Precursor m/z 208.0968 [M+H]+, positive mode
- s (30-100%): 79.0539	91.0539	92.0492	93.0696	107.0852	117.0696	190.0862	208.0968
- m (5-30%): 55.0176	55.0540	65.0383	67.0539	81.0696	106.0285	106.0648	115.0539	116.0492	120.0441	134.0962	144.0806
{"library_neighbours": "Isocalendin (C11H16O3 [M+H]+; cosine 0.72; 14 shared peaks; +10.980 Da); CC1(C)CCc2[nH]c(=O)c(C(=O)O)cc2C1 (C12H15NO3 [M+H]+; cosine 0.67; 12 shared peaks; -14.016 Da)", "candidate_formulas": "C11H13NO3 (-0.1 ppm), C9H15F2NS (+0.9 ppm), C6H14ClN5O (+4.0 ppm), C5H14N5O2P (+4.9 ppm)", "formula": "C11H13NO3", "fragments": "190.0862 C11H12NO2+, 116.0492 C8H6N+, 92.0492 C6H6N+", "neutral_losses": "H2O (water) to 190.0862", "smiles": "[nH]1c2c(cc(C(=O)O)c1=O)CCCCC2", "instrument": "Orbitrap ID-X", "collision_energy": "60% (normalized)"}
